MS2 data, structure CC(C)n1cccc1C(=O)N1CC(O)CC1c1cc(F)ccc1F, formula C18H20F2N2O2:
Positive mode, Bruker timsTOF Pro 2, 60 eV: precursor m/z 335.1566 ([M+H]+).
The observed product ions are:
80.0496	3	C5H6N+
94.0290	100	C5H4NO+
101.0389	15	C8H5+
115.0546	5
121.0456	12
127.0362	8	C7H5F2+
133.0453	5	C9H6F+
136.0758	5	C8H10NO+
141.0516	7	C8H7F2+
145.0459	20
162.0717	3	C10H9FN+
164.0438	16	C10H6F2+
165.0509	13	C10H7F2+
182.0785	7	C10H10F2N+
